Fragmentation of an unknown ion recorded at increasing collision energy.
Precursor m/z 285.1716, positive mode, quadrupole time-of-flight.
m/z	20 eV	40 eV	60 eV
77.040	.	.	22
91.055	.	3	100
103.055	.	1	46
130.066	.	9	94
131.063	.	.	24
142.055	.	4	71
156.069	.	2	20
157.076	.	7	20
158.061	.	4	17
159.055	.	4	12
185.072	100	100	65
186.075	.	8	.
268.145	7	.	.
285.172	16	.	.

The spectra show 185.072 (C11H9N2O+) as the strongest signal at low energy, with 91.055 (C7H7+) taking its place at high energy.
1. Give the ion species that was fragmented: [M+H]+
2. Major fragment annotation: 185.072 C11H9N2O+; 159.055 C9H7N2O+; 157.076 C10H9N2+; 156.069 C10H8N2+; 142.055 C9H6N2+; 91.055 C7H7+; 77.040 C6H5+
3. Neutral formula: C16H20N4O
4. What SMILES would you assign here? Cc1ccccc1-n1cc(C(=O)N2CCC(N)CC2)cn1
